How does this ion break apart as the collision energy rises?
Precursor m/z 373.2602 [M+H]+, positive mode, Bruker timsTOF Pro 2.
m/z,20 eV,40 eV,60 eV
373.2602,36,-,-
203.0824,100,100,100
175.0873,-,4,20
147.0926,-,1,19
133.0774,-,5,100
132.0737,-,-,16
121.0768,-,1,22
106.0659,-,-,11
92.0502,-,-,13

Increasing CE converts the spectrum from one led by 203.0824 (C11H11N2O2+) to one led by 133.0774 (C8H9N2+).
{"fragments": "203.0824 C11H11N2O2+; 175.0873 C10H11N2O+; 147.0926 C9H11N2+; 133.0774 C8H9N2+; 121.0768 C7H9N2+; 106.0659 C7H8N+; 92.0502 C6H6N+", "formula": "C21H32N4O2", "smiles": "CN1CCC(=O)Nc2cc(C(=O)N3CCN(CCC(C)(C)C)CC3)ccc21", "name": "8-[4-(3,3-dimethylbutyl)piperazine-1-carbonyl]-5-methyl-2,3,4,5-tetrahydro-1H-1,5-benzodiazepin-2-one"}
